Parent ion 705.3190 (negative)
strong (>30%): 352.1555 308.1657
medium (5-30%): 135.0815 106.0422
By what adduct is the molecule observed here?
[2M-H]-
Neutral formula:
C21H23NO4
Molecular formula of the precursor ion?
C42H45N2O8-
Assign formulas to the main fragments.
352.1555 C21H22NO4-, 308.1657 C20H22NO2-, 135.0815 C9H11O-, 106.0422 C7H6O-
Which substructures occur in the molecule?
carboxylic acid; amide; benzene ring; pyrrolidine
Deduced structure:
CCOc1ccc(CC(=O)N2CCC(C(=O)O)(c3ccccc3)C2)cc1
Instrument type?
Bruker timsTOF Pro 2
Energy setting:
stepped 20/40/60 eV
Collision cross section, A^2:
257.4
